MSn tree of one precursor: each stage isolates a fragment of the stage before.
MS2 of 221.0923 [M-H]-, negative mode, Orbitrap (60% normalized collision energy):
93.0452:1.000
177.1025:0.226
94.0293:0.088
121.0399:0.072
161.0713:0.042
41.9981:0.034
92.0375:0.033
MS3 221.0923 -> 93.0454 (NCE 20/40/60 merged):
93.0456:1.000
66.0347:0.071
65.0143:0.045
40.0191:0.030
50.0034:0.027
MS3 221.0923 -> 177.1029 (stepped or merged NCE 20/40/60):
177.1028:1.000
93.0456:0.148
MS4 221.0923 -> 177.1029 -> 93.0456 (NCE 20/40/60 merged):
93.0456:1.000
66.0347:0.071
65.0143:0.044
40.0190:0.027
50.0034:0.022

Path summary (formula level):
C11H13N2O3- -(C6H8O3)-> C5H5N2-
C11H13N2O3- -(CO2)-> C10H13N2O- -(C5H8O)-> C5H5N2-
1. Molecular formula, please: C11H14N2O3
2. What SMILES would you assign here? CC(C)(C)C(=O)Nc1ccncc1C(=O)O
